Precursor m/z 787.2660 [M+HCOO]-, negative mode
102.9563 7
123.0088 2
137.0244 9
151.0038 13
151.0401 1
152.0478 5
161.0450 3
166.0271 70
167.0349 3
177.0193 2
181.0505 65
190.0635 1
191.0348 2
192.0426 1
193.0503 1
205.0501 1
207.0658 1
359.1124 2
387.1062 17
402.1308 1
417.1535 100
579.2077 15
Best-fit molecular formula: C34H46O18
Assign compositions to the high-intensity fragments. 579.2077 C28H35O13-, 417.1535 C22H25O8-, 181.0505 C9H9O4-
What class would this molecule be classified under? Lignan glycosides
SMILES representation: COc1cc(C2OCC3C(c4cc(OC)c(OC5OC(CO)C(O)C(O)C5O)c(OC)c4)OCC23)cc(OC)c1OC1OC(CO)C(O)C(O)C1O
Molecule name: Liriodendrin
Which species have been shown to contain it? Eleutherococcus senticosus, Viscum album, Kalopanax septemlobus and others
Instrument: Orbitrap ID-X
Which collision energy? NCE 15/20/60 merged
